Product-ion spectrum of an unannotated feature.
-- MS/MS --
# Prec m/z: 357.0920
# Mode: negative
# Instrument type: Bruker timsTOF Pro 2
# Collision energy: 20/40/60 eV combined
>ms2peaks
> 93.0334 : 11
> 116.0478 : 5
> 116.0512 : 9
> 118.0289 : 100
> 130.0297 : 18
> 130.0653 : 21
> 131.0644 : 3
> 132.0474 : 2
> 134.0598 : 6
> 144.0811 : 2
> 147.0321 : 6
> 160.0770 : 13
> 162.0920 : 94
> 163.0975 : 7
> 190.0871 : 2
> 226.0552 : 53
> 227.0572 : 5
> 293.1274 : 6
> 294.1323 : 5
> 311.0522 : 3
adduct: [M-H]-
precursor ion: C18H17N2O4S-
fragments: 226.0552 C10H12NO3S-, 162.0920 C10H12NO-, 130.0653 C9H8N-, 130.0297 C8H4NO-, 118.0289 C7H4NO-
formula: C18H18N2O4S
smiles: O=S(=O)(Cc1noc2ccccc12)N1CC(CO)Cc2ccccc21
name: {1-[(1,2-benzoxazol-3-yl)methanesulfonyl]-1,2,3,4-tetrahydroquinolin-3-yl}methanol
